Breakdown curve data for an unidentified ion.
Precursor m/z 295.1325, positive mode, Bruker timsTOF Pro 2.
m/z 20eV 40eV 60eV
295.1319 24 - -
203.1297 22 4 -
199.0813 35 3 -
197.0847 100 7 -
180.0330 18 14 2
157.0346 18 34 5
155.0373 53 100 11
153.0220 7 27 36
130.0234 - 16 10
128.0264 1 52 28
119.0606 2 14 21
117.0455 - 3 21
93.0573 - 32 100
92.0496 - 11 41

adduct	[M+H]+
formula	C14H19ClN4O
smiles	CCc1nc(CNc2cccc(Cl)c2NC(C)C)no1
